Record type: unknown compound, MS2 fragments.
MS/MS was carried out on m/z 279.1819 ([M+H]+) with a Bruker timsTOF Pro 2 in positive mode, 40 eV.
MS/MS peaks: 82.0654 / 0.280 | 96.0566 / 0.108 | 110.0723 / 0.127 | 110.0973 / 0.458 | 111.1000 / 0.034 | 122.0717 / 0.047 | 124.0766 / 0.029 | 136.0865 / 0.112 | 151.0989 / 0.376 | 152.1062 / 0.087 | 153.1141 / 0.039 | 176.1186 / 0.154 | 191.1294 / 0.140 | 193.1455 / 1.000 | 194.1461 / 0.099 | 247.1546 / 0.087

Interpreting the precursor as [M+H]+ gives M = 279.1819 - 1.0073, i.e. 278.1746 Da.
10 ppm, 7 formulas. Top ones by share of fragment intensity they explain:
C14H22N4O2 +1.2 ppm, 96%
C11H23FN4O3 -2.9 ppm, 26%
C12H27N2O3P -4.7 ppm, 55%
C13H26O6 +6.1 ppm, 50%
C14H22N4O2 explains the most fragment signal, so it is taken as the formula (+1.2 ppm, 6 rings plus double bonds).
Diagnostic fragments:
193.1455 C10H17N4+, loss of C4H6O2
176.1186 C10H14N3+, loss of C4H9NO2
151.0989 C7H11N4+, loss of C7H12O2
110.0973 C7H12N+, loss of C7H11N3O2
82.0654 C5H8N+, loss of C9H15N3O2
Candidate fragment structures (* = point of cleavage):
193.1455 *N1CCC(c2nncn2C2CC2)CC1
176.1186 *CCC(CC*)c1nncn1C1CC1
151.0989 *N1CCC(c2nncn2*)CC1
82.0654 *C1CCN(*)CC1
Record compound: 1-[4-(4-cyclopropyl-4H-1,2,4-triazol-3-yl)piperidin-1-yl]-2-methoxypropan-1-one [C14H22N4O2] COC(C)C(=O)N1CCC(c2nncn2C2CC2)CC1
